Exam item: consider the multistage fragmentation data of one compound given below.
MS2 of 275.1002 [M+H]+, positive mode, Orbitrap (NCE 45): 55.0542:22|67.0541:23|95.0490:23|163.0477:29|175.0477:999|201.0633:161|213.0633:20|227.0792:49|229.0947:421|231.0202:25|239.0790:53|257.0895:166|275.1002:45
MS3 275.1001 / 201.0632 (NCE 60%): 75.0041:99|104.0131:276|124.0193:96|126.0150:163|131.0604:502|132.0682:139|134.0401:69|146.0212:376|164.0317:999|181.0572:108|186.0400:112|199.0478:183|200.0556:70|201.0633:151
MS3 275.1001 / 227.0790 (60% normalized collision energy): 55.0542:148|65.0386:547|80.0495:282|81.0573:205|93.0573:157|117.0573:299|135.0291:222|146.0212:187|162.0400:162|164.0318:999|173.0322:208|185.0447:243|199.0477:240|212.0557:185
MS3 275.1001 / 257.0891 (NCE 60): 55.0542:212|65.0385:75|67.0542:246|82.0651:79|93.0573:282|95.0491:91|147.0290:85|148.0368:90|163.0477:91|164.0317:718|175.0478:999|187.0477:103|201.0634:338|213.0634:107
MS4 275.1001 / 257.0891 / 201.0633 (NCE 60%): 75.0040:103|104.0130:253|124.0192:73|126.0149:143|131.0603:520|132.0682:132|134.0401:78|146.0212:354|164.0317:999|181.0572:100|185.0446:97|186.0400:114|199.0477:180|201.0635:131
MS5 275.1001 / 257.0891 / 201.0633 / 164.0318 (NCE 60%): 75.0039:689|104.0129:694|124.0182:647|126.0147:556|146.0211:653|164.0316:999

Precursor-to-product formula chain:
C12H14F3N2O2+, minus C3H6O2 gives C9H8F3N2+
C12H14F3N2O2+, minus CH4O2 gives C11H10F3N2+
C12H14F3N2O2+, minus H2O gives C12H12F3N2O+, minus C3H4O gives C9H8F3N2+, minus FH4N gives C9H4F2N+
Question: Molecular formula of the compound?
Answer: C12H13F3N2O2
Question: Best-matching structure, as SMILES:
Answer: O=C(O)C1CCN(c2ccc(C(F)(F)F)cn2)CC1
